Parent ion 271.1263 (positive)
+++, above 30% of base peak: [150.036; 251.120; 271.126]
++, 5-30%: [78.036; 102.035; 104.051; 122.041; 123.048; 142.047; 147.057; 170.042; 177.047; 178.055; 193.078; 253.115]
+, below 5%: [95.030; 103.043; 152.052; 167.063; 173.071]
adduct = [M+H]+
formula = C13H16F2N2O2
fragments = 253.115 C13H15F2N2O+; 251.120 C13H16FN2O2+; 173.071 C10H9N2O+; 170.042 C8H6F2NO+; 142.047 C7H6F2N+
smiles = CC1(O)CC(NC(=O)c2ccc(C(C)(F)F)nc2)C1
instrument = Bruker timsTOF Pro 2
collision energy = 20/40/60 eV combined
ccs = 165.8
